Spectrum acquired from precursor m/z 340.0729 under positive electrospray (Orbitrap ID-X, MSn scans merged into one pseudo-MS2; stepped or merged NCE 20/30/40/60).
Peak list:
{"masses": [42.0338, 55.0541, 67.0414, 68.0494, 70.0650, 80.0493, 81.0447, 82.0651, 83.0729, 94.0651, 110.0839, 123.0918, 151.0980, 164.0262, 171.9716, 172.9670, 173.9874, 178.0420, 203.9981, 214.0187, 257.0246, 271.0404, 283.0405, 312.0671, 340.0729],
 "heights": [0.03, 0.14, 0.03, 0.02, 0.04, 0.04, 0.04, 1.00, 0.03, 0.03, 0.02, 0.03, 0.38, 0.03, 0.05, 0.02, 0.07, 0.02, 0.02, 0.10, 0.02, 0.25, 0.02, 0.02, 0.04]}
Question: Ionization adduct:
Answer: [M+H]+
Question: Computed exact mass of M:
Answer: 339.0654
Question: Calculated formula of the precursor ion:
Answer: C14H16Cl2N5O+
Question: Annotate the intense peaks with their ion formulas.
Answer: 271.0404 C12H13Cl2N2O+, 173.9874 C7H6Cl2N+, 171.9716 C7H4Cl2N+, 151.0980 C7H11N4+, 82.0651 C5H8N+, 81.0447 C4H5N2+, 70.0650 C4H8N+, 55.0541 C4H7+
Question: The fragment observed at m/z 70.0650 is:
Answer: C4H8N+
Question: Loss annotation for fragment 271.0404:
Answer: C2H3N3
Question: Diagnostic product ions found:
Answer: 70.0650 = pyrrolinium (proline/pyrrolidine immonium)
Question: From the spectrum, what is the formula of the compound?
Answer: C14H15Cl2N5O
Question: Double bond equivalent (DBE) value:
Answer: 9
Question: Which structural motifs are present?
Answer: amide, tertiary amine, benzene ring, pyrrolidine, aryl chloride
Question: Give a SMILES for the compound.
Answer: O=C(CN1CCC(n2ccnn2)C1)Nc1ccc(Cl)cc1Cl
